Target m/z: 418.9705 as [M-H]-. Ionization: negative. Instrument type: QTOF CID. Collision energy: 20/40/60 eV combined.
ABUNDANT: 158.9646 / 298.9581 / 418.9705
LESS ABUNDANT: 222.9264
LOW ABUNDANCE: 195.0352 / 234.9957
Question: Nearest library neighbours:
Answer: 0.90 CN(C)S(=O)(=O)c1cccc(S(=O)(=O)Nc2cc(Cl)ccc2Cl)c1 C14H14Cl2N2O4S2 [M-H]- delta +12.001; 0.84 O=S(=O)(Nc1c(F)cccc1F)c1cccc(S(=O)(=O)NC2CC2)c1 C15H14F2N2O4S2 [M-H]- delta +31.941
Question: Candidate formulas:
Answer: C15H14Cl2N2O4S2 (+1.4 ppm), C24H2ClF5 (+3.0 ppm), C15H6Cl2F4N4O2 (-6.2 ppm); 294 CHNOPSFCl formulas within 10 ppm
Question: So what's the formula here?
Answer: C15H14Cl2N2O4S2
Question: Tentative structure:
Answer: O=S(=O)(NC1CC1)c1cccc(S(=O)(=O)Nc2cc(Cl)ccc2Cl)c1
